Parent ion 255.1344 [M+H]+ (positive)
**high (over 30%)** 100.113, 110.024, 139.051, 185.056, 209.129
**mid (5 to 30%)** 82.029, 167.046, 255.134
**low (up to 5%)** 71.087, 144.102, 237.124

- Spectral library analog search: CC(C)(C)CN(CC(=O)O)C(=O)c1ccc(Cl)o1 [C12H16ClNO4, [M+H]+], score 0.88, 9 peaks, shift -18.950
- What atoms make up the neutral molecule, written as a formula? C12H18N2O4
- Which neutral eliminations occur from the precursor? H2O (water) to 237.124, CH2O2 (formic acid (or H2O + CO)) to 209.129
- SMILES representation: Cc1ncoc1C(=O)N(CC(=O)O)CC(C)(C)C
- Identify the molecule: 2-[N-(2,2-dimethylpropyl)-1-(4-methyl-1,3-oxazol-5-yl)formamido]acetic acid
- MS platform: Bruker timsTOF Pro 2
- CE: 20 eV
- Collision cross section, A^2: 154.7
